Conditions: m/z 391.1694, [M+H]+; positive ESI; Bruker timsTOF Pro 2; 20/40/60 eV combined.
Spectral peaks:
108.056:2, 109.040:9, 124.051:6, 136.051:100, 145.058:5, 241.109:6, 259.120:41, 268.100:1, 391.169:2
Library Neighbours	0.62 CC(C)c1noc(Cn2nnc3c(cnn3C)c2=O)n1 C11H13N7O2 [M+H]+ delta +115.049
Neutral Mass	390.1616
Formula	C18H20F2N6O2
Fragments	259.120 C13H15N4O2+, 241.109 C13H13N4O+, 145.058 C6H7F2N2+, 136.051 C6H6N3O+, 124.051 C5H6N3O+
Rdbe	11
Smiles	COc1ccccc1NC(=O)c1c(C)n[nH]c1NCc1cnn(CC(F)F)c1
